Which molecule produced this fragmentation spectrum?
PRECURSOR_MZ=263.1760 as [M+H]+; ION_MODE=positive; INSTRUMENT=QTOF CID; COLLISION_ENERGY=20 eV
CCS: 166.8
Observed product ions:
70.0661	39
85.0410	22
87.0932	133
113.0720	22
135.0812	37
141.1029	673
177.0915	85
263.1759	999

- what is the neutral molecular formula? C15H22N2O2
- Putative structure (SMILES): C1CC(N)CN1C(=O)CCOc1cccc(C)c1C
- Assigned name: 1-[(3R)-3-aminopyrrolidin-1-yl]-3-(2,3-dimethylphenoxy)propan-1-one
